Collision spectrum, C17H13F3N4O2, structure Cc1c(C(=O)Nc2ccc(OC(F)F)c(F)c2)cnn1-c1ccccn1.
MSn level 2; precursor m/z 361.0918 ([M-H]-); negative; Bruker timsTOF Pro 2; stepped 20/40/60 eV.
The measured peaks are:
+++ (> 30 %): [361.092 [C17H12F3N4O2-]	176.033 [C7H5F3NO-]	125.028]
++ (5–30 %): [184.051 [C10H6N3O-]	158.072 [C9H8N3-]	93.045 [C5H5N2-]]
+ (≤ 5 %): [253.059	156.027 [C7H4F2NO-]	136.020 [C7H3FNO-]	117.045	88.018 [C6H2N-]]
CCS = 183.9
